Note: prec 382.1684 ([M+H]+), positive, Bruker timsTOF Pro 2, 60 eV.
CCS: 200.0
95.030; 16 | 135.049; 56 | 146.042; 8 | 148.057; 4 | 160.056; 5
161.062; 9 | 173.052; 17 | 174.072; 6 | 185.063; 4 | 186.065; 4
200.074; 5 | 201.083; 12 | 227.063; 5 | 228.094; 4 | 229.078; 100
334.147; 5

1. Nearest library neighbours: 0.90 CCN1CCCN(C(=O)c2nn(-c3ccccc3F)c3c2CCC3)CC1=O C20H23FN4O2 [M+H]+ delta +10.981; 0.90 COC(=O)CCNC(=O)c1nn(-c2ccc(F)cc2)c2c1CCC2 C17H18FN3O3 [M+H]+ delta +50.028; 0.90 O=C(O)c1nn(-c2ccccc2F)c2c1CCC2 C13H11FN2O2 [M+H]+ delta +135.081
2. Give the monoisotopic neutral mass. 381.1601
3. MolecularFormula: C20H20FN5O2
4. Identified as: 1-(3-fluorophenyl)-N-[3-(oxolan-2-yl)-1H-pyrazol-5-yl]-1H,4H,5H,6H-cyclopenta[c]pyrazole-3-carboxamide
5. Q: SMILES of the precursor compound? [nH]1nc(C2CCCO2)cc1NC(=O)c1nn(-c2cccc(F)c2)c2c1CCC2
